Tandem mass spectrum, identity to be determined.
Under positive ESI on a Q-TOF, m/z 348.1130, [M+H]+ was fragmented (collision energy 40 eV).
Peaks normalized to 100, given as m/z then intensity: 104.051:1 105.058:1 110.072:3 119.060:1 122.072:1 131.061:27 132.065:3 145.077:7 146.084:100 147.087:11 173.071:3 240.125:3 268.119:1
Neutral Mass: 347.1052
Precursor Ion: C15H18N5O3S+
Fragments: 240.125 C13H14N5+; 146.084 C9H10N2+; 145.077 C9H9N2+; 131.061 C8H7N2+; 110.072 C5H8N3+
Formula: C15H17N5O3S
Groups: amide; benzene ring; imidazole; pyrazole
Smiles: Cn1cc(NC(=O)Cn2c(CS(C)(=O)=O)nc3ccccc32)cn1
